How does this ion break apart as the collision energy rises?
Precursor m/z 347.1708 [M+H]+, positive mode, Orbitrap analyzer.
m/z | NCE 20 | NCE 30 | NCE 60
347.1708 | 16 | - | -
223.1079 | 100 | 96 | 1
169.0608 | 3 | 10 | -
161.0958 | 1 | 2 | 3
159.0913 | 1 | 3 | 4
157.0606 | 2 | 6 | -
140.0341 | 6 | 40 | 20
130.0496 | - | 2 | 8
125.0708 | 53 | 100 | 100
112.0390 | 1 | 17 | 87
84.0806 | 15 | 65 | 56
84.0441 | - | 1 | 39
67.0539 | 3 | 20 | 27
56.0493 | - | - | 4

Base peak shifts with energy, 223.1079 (C11H15N2O3+) first, then 125.0708 (C6H9N2O+) at the top of the ramp.
1. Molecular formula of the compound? C17H22N4O4
2. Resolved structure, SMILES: CCc1cnc(OC2CCN(C(=O)CN3C(=O)CCC3=O)CC2)nc1
